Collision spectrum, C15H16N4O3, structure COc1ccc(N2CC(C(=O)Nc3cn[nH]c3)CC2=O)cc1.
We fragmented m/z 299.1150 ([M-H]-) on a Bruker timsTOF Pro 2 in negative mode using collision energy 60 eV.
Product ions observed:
78.036[8]
82.029[8]
91.031[12]
94.029[7]
107.024[8]
107.038[10]
108.020[100]
120.046[26]
134.025[91]
136.052[54]
164.046[14]
164.052[7]
Ion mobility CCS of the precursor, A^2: 177.5
